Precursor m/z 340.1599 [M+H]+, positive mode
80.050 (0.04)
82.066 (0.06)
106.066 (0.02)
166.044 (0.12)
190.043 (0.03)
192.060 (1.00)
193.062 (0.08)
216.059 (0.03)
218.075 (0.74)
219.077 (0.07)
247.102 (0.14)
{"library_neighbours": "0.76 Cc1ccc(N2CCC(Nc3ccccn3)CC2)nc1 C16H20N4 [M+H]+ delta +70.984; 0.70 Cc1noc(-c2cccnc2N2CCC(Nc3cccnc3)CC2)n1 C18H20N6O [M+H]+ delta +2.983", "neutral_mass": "339.1518", "formula": "C18H21N5S", "smiles": "C1CN(c2ncnc3sc(C)cc23)CCN1CCc1ccccn1", "name": "1-{6-methylthieno[2,3-d]pyrimidin-4-yl}-4-[2-(pyridin-2-yl)ethyl]piperazine", "instrument": "Bruker timsTOF Pro 2", "collision_energy": "40 eV", "ccs": "185.1"}
